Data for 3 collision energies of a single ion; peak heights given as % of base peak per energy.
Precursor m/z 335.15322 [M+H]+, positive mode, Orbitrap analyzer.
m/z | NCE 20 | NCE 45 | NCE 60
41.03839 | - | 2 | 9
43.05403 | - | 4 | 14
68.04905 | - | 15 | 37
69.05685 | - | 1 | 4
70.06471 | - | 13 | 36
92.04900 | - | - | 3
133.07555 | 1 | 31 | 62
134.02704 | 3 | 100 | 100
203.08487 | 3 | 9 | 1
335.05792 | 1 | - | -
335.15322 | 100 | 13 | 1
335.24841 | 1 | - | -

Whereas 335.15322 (C16H23N4O2S+) is the most intense fragment under gentle conditions, 134.02704 (C4H8NO2S+) prevails under harsh ones.
Question: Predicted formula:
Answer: C16H22N4O2S
Question: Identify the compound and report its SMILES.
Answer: Cc1nc2ccccc2n1C1CCN(S(=O)(=O)N2CCCC2)C1
